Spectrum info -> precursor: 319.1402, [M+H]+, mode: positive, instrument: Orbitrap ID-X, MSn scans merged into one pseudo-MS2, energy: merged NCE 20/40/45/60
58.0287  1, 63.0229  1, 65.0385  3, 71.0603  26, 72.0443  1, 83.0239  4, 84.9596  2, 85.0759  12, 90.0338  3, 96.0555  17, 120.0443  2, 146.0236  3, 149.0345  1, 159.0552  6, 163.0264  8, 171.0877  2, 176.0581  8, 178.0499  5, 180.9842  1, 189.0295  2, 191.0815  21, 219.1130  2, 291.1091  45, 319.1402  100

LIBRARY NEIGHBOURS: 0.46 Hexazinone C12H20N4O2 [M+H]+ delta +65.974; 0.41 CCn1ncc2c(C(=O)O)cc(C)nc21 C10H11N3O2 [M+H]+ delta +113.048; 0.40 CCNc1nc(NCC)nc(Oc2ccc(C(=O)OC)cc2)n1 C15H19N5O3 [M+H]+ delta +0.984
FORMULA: C15H18N4O4
PRECURSOR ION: C15H19N4O4+
FRAGMENTS: 291.1091 C13H15N4O4+, 65.0385 C5H5+
RDBE: 9
GROUPS: ester, methoxy, benzene ring
SMILES: CCOC(=O)c1ccc(Oc2nc(OC)nc(N(C)C)n2)cc1
